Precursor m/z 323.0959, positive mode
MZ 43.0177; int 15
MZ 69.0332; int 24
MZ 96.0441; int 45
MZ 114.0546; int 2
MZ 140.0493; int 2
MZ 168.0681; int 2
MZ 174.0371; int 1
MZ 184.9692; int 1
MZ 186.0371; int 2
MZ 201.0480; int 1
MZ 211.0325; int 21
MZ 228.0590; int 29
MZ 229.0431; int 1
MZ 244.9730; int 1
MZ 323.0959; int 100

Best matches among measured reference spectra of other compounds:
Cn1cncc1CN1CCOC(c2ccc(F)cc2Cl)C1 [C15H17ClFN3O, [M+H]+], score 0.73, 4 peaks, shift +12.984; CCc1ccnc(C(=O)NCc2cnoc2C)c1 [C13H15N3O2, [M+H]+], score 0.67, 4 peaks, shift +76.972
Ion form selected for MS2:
[M+H]+
Formula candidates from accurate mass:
C17H14N4OS (-0.6 ppm), C18H20Cl2O (-1.5 ppm), C10H20F2O7S (-3.6 ppm); 34 CHNOPSFCl formulas within 5 ppm
Formula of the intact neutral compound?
C17H14N4OS
Structure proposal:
n1cnc2sc(-c3ccccc3)cc2c1NCc1ncoc1C
Which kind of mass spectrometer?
Orbitrap ID-X
Which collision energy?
merged NCE 15/20/45/60
